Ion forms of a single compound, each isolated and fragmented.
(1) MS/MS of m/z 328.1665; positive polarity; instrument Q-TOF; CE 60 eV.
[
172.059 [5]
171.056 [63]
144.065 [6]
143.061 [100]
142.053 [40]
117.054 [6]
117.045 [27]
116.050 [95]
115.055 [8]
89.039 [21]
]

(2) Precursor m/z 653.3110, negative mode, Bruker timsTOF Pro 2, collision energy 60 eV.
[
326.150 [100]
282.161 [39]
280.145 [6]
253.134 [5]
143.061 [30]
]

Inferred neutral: 327.1592 from 328.1665 as [M+H]+, 327.1591 from 653.3110 as [2M-H]-
FORMULA: C18H21N3O3
FRAGMENTS: from the [2M-H]- precursor, 326.150 C18H20N3O3-; 282.161 C17H20N3O-; 280.145 C17H18N3O-; 253.134 C16H17N2O-; 143.061 C9H7N2-
SMILES: O=C(O)CCC1CCCN(C(=O)c2ccc(-n3cccn3)cc2)C1
